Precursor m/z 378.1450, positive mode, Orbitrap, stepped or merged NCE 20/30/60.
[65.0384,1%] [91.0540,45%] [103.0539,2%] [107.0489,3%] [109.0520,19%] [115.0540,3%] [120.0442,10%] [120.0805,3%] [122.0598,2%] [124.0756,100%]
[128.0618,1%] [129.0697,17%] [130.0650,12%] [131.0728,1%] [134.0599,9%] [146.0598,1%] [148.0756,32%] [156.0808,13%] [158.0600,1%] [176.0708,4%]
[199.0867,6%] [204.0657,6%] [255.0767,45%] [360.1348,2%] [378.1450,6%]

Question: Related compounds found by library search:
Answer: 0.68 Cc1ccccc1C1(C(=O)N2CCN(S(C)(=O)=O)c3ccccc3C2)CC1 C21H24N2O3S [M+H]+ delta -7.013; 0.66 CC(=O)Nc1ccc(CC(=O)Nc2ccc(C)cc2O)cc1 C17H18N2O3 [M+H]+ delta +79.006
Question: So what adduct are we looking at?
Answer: [M+H]+
Question: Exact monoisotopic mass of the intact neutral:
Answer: 377.1376
Question: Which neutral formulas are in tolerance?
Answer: C11H23ClF3N7S (+0.3 ppm), C21H19N3O4 (+0.4 ppm), C9H19F4N9OS (+2.1 ppm); 50 CHNOPSFCl formulas within 5 ppm
Question: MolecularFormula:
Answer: C21H19N3O4
Question: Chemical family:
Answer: Organic acids and derivatives > Carboxylic acids and derivatives > Amino acids, peptides, and analogues
Question: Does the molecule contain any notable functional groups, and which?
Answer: amide, lactam, benzene ring
Question: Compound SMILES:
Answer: CN1C(=O)C(NC(=O)c2cc(Cc3ccccc3)on2)COc2ccccc21
